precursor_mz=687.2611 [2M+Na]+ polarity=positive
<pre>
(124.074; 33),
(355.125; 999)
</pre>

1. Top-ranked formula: C15H19F3N2O3
2. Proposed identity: 2-(hydroxymethyl)-N-[2,2,2-trifluoro-1-(4-methoxyphenyl)ethyl]pyrrolidine-1-carboxamide
3. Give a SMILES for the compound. COc1ccc(C(NC(=O)N2CCCC2CO)C(F)(F)F)cc1
4. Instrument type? Bruker timsTOF Pro 2
5. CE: 20/40/60 eV combined
6. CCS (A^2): 241.6
